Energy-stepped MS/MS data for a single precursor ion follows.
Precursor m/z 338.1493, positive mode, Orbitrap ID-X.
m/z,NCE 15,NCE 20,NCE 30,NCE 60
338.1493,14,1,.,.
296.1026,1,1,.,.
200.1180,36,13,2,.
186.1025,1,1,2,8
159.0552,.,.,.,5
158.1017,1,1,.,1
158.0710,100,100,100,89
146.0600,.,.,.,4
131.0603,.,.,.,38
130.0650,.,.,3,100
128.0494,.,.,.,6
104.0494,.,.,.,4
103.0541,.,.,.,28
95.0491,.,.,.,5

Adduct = [M+H]+
Fragments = 200.1180 C12H14N3+; 158.0710 C9H8N3+
Formula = C19H19N3O3
Class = Organooxygen compounds / Carbonyl compounds
Smiles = CC(C)n1nccc1-c1ncccc1COc1cccc(O)c1C=O
Name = Voxelotor
